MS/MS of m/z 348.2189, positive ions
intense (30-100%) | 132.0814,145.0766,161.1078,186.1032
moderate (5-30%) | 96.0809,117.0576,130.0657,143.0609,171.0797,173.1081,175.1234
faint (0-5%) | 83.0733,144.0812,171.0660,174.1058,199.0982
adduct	[M+H]+
candidate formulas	C18H26FN5O (-1.5 ppm), C21H25N5 (+1.8 ppm), C17H31ClFN3O (-6.8 ppm), C10H27F2N7O4 (+6.8 ppm), C12H28F3N5O3 (-8.1 ppm); 22 CHNOPSFCl formulas within 10 ppm
formula	C21H25N5
smiles	Cc1cccc2c(N(C)CC3CCN(C)C3c3cccnc3)ncnc12
name	N,8-dimethyl-N-{[(2R,3S)-1-methyl-2-(pyridin-3-yl)pyrrolidin-3-yl]methyl}quinazolin-4-amine
instrument	Bruker timsTOF Pro 2
collision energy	40 eV
ccs	179.2
